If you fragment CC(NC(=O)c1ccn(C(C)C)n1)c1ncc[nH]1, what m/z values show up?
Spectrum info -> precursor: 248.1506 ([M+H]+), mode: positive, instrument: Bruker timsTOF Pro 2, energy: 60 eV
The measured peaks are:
High [over 30%]:
95.025 [C4H3N2O+] / 95.061 [C5H7N2+]
Mid [5 to 30%]:
69.045 [C3H5N2+]
Low [up to 5%]:
68.050
Ion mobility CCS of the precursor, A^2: 160.7
